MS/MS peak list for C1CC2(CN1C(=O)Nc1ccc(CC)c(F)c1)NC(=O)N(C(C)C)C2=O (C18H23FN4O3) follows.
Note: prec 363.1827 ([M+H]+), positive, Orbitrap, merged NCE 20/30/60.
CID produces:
363.1823 10 C18H24FN4O3+
224.1030 10 C10H14N3O3+
198.1234 100 C9H16N3O2+
196.0714 20 C8H10N3O3+
182.0559 12 C7H8N3O3+
169.0972 6 C8H13N2O2+
154.0245 6
139.0500 62 C6H7N2O2+
127.0499 20 C5H7N2O2+
113.0707 8 C5H9N2O+
97.0394 22 C4H5N2O+
96.0441 6 C5H6NO+
95.0601 10 C5H7N2+
86.0598 5 C4H8NO+
85.0393 12 C3H5N2O+
83.0237 7 C3H3N2O+
68.0491 6 C4H6N+
54.0336 5 C3H4N+
44.0493 9 C2H6N+
